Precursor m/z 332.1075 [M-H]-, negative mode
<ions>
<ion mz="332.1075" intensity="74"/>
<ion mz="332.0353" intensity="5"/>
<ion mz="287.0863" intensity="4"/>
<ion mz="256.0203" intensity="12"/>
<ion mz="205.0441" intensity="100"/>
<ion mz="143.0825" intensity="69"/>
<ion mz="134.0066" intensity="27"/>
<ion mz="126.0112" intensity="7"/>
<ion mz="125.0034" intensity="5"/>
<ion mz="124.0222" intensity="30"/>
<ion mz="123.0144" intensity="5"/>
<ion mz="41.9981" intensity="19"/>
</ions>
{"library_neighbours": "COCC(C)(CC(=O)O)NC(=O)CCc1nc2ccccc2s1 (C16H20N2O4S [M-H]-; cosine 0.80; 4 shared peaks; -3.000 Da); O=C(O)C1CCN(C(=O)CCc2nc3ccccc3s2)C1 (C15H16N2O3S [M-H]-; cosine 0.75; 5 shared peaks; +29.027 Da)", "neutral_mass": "333.1147", "candidate_formulas": "C16H19N3O3S (+0.2 ppm), C12H23F3NO2PS (+2.6 ppm), C13H17F2N3O5 (+3.5 ppm), C10H22Cl2FN5O2 (+4.0 ppm); 35 CHNOPSFCl formulas within 5 ppm", "formula": "C16H19N3O3S", "precursor_ion": "C16H18N3O3S-", "neutral_losses": "CH3NO (formamide (or NH3 + CO)) to 287.0863", "diagnostic_ions": "41.9981 = cyanate", "name": "1-[3-(1,3-benzothiazol-2-yl)propanoyl]-4-hydroxypiperidine-4-carboxamide", "smiles": "NC(=O)C1(O)CCN(C(=O)CCc2nc3ccccc3s2)CC1", "instrument": "Orbitrap ID-X", "collision_energy": "NCE 20/30/60 merged"}
